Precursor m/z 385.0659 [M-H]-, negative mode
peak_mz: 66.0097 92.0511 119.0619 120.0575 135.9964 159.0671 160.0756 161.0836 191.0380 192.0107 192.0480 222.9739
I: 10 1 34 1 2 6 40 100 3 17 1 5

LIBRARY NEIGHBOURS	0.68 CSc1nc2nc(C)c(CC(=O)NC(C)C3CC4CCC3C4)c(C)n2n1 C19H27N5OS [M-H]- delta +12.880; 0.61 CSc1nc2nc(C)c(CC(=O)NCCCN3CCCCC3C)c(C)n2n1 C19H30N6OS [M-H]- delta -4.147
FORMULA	C17H15ClN6OS
FRAGMENTS	222.9739 C9H4ClN2OS-, 161.0836 C8H9N4-, 159.0671 C8H7N4-, 119.0619 C7H7N2-
SMILES	Cc1nc2nc(SCc3nc4ccc(Cl)cc4c(=O)[nH]3)nn2c(C)c1C
INSTRUMENT	Bruker timsTOF Pro 2
COLLISION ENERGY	60 eV
CCS	190.7
